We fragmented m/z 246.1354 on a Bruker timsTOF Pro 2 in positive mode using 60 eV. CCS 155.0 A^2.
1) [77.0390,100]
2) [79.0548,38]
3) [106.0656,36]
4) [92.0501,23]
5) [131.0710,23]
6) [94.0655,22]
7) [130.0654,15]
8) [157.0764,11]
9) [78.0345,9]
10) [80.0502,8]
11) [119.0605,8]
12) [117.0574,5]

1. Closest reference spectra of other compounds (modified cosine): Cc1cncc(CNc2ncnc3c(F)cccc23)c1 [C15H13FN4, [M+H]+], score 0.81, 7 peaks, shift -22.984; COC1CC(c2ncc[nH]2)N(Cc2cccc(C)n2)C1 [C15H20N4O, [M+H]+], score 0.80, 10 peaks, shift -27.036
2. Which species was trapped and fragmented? [M+H]+
3. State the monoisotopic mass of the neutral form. 245.1277
4. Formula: C12H15N5O
5. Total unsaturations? 8
6. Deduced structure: Cc1ccc(CNc2[nH]nc(C)c2C(N)=O)nc1
